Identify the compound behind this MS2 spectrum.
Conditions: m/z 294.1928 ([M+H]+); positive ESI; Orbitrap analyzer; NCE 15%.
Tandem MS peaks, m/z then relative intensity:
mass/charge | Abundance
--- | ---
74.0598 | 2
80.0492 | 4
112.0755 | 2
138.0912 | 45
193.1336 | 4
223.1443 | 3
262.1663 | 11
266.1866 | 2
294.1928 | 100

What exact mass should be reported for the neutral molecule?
293.1852
Formula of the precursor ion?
C14H24N5O2+
MS2 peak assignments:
262.1663 C13H20N5O+; 138.0912 C8H12NO+; 80.0492 C5H6N+
Which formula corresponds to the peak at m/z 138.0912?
C8H12NO+
Neutral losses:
CH4O (methanol) to 262.1663
Deduce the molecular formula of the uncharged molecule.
C14H23N5O2
Best-matching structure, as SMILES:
COCC(N)Cc1cn(Cc2coc(C(C)(C)C)n2)nn1
